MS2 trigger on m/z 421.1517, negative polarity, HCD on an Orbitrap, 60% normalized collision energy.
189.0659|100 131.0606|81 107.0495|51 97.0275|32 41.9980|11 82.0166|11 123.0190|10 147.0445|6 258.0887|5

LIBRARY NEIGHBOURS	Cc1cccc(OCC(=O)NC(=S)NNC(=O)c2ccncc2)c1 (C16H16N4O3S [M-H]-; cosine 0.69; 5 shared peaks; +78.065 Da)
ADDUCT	[M-H]-
FORMULA	C22H22N4O5
DIAGNOSTIC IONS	41.9980 = cyanate
SMILES	COc1ccc(N2CC(c3nnc(NC(=O)COc4ccc(C)cc4)o3)CC2=O)cc1
